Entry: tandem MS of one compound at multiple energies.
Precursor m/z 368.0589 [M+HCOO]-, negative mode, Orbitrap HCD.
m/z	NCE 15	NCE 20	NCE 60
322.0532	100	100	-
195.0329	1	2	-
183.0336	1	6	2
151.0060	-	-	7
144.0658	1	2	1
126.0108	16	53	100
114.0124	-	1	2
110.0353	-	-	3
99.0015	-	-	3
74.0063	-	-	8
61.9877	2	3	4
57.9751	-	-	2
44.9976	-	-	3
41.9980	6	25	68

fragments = 322.0532 C13H13ClN5OS-; 41.9980 CNO-
formula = C13H14ClN5OS
smiles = Cc1nnc(N2CC(NC(=O)Nc3cccc(Cl)c3)C2)s1
name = 1-(3-Chlorophenyl)-3-[1-(5-methyl-1,3,4-thiadiazol-2-yl)azetidin-3-yl]urea
